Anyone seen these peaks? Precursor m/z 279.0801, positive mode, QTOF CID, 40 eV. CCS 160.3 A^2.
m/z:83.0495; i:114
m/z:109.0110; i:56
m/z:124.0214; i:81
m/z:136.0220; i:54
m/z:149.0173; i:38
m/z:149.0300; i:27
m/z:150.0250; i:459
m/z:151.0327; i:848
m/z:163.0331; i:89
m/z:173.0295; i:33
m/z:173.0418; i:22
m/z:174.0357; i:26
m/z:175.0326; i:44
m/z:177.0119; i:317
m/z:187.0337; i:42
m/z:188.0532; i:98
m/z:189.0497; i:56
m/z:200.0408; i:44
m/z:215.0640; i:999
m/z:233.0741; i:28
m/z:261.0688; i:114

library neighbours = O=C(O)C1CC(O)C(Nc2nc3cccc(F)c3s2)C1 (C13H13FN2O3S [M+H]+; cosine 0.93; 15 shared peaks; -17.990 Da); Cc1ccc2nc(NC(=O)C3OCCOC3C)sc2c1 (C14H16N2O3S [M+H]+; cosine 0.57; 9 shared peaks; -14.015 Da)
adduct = [M+H]+
formula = C13H14N2O3S
fragments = 261.0688 C13H13N2O2S+; 215.0640 C12H11N2S+; 189.0497 C10H9N2S+; 188.0532 C11H10NS+; 163.0331 C8H7N2S+; 151.0327 C7H7N2S+; 150.0250 C7H6N2S+; 83.0495 C5H7O+
smiles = O=C(O)C1CC(O)C(Nc2nc3ccccc3s2)C1
